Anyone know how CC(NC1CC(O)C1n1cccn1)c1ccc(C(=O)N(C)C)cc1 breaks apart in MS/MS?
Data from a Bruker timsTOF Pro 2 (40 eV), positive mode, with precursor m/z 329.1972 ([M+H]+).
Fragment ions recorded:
72.046(13)[C3H6NO+] 91.055(4)[C7H7+] 103.055(11)[C8H7+] 104.063(7)[C8H8+] 105.071(10)[C8H9+]
119.086(12) 131.050(66)[C9H7O+] 145.065(6)[C10H9O+] 148.113(38)[C10H14N+] 154.098(6)[C7H12N3O+]
176.108(100)[C11H14NO+]
CCS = 184.3
